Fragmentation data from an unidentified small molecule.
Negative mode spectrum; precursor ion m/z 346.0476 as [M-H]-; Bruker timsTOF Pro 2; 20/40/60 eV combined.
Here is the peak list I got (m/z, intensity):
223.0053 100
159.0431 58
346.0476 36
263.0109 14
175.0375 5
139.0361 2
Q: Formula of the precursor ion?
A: C13H11F3N3O3S-
Q: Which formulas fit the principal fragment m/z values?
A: 223.0053 C8H6F3O2S-, 159.0431 C8H6F3-
Q: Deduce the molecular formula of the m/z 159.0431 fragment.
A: C8H6F3-
Q: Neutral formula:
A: C13H12F3N3O3S
Q: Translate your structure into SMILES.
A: O=S(=O)(Nc1noc(C2CC2)n1)c1ccc(CC(F)(F)F)cc1
